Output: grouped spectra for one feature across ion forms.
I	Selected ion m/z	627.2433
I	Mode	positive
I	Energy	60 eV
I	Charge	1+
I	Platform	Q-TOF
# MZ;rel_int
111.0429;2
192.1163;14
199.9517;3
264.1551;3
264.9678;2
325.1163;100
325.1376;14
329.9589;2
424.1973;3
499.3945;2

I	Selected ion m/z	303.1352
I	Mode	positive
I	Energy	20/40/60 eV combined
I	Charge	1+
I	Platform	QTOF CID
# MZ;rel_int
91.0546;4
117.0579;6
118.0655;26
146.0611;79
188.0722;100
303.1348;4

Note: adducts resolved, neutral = 302.1270 from 627.2433 as [2M+Na]+, 302.1279 from 303.1352 as [M+H]+.
1. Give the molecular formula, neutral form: C16H18N2O4
2. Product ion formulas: from the [M+H]+ precursor, 188.0722 C11H10NO2+, 146.0611 C9H8NO+, 118.0655 C8H8N+, 117.0579 C8H7N+, 91.0546 C7H7+
3. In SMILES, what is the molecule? CC(=O)N1CCc2cc(C(=O)NC3CC(C(=O)O)C3)ccc21
